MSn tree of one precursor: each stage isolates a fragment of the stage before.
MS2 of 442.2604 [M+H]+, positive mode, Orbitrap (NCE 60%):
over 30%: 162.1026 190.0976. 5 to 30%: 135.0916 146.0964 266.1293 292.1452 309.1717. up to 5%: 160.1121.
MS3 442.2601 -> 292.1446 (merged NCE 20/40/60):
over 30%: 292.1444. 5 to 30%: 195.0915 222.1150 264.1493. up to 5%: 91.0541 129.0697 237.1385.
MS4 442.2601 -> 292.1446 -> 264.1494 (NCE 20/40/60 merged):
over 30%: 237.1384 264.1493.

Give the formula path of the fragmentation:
C27H32N5O+ -(C9H14N2)-> C18H18N3O+ -(CO)-> C17H18N3+
1. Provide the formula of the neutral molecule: C27H31N5O
2. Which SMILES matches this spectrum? O=C(NCCN1CCc2ccccc2C1)c1ccnc(N2CCNC(c3ccccc3)C2)c1
3. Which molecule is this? 2-(3-PHENYLPIPERAZIN-1-YL)-N-[2-(1,2,3,4-TETRAHYDROISOQUINOLIN-2-YL)ETHYL]PYRIDINE-4-CARBOXAMIDE
